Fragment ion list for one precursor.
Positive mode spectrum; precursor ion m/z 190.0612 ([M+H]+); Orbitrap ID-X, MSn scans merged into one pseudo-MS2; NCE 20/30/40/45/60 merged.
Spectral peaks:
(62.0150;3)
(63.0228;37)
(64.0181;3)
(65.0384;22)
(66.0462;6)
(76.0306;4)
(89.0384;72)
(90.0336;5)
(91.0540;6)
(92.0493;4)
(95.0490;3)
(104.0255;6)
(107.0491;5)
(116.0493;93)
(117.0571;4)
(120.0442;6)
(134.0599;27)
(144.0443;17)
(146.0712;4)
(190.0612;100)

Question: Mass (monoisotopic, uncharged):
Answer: 189.0538
Question: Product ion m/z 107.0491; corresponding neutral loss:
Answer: C2HN3O
Question: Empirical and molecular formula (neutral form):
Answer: C9H7N3O2
Question: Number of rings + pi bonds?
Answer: 8
Question: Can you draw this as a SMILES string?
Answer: n1ccn(-c2ccccc2C(=O)O)n1
Question: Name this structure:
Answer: 2-(1H-1,2,3-TRIAZOL-1-YL)BENZOIC ACID
